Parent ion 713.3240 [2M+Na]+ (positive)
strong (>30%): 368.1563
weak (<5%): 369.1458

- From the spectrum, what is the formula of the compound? C16H22F3N3O2
- Instrument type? Bruker timsTOF Pro 2
- Collision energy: 60 eV
- Collision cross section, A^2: 255.0
